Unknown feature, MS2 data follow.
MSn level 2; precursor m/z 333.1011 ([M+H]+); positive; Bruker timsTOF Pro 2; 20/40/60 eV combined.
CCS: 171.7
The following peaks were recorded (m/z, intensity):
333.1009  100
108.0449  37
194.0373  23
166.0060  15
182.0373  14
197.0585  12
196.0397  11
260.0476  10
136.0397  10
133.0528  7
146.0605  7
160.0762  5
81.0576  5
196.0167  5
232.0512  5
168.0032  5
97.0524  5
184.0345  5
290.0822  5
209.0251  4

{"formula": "C17H17ClN2O3", "smiles": "COc1ccc(Cl)c2c1N(C(=O)c1cccc(=O)n1C)CCC2"}
